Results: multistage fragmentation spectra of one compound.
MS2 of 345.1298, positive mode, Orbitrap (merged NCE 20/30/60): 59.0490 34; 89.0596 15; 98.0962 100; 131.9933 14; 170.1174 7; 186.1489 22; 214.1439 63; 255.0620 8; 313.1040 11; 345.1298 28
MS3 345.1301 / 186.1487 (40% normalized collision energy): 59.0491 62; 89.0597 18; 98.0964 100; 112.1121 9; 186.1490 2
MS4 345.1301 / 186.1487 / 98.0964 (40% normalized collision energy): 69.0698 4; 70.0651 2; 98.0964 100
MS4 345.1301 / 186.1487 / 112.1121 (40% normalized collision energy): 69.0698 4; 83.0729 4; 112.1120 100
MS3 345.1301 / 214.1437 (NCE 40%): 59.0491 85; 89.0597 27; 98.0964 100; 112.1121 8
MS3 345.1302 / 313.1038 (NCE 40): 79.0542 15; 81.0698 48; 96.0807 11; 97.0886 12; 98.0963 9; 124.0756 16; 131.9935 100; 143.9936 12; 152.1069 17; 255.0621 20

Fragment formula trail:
C15H25N2O3S2+, minus C5H5NOS2 gives C10H20NO2+, minus C4H8O2 gives C6H12N+
C15H25N2O3S2+, minus C5H5NOS2 gives C10H20NO2+, minus C3H6O2 gives C7H14N+
C15H25N2O3S2+, minus C4H5NS2 gives C11H20NO3+
C15H25N2O3S2+, minus CH4O gives C14H21N2O2S2+
Ionized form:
[M+H]+
Best-fit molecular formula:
C15H24N2O3S2
SMILES:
COCC(OC)C(=O)N1CCC(CSc2nc(C)cs2)CC1
